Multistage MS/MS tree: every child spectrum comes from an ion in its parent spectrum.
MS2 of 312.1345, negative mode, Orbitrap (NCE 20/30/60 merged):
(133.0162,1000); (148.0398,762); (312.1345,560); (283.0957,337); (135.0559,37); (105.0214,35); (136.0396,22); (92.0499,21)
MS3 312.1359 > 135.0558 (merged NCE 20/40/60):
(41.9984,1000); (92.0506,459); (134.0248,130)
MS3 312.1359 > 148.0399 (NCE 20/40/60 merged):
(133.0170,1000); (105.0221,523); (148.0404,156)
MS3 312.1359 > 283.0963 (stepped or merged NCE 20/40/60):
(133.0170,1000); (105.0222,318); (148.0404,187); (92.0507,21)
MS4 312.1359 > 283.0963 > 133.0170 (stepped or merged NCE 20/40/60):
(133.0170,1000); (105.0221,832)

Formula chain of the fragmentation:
C17H18N3O3- -(C10H11NO2)-> C7H7N2O-
C17H18N3O3- -(C9H12N2O)-> C8H6NO2-
C17H18N3O3- -(C2H5)-> C15H13N3O3-
What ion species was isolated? [M-H]-. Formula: C17H19N3O3. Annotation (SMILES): CCOc1ccc(C=NNC(=O)c2ccc(C)nc2)cc1OC.
